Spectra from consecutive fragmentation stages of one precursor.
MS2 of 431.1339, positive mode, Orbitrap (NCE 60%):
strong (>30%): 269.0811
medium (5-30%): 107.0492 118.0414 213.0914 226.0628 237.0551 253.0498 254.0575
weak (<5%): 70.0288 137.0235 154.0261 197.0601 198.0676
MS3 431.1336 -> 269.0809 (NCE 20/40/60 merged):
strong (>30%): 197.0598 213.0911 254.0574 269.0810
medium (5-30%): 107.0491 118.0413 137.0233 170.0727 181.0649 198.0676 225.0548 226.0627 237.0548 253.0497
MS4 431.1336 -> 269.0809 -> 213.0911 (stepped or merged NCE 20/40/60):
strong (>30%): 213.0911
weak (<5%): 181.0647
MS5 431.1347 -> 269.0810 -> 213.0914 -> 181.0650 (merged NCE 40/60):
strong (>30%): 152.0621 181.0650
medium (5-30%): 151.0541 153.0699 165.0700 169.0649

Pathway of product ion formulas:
C22H23O9+ -(C6H10O5)-> C16H13O4+ -(C2O2)-> C14H13O2+ -(CH4O)-> C13H9O+
Q: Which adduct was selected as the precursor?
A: [M+H]+
Q: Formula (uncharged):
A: C22H22O9
Q: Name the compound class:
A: Phenylpropanoids and polyketides > Isoflavonoids > Isoflavonoid O-glycosides
Q: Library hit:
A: Ononin
Q: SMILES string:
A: C1(O)C(O)C(CO)OC(Oc2ccc3c(=O)c(-c4ccc(OC)cc4)coc3c2)C1O
